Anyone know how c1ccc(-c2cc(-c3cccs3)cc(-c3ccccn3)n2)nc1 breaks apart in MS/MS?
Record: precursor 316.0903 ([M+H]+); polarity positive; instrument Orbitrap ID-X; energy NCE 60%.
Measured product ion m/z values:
abundant (30-100%):
316.0897 [C19H14N3S+]
less abundant (5-30%):
212.0527, 237.0476 [C14H9N2S+], 289.0792
low abundance (0-5%):
97.0105, 167.0729, 210.0372, 282.1021
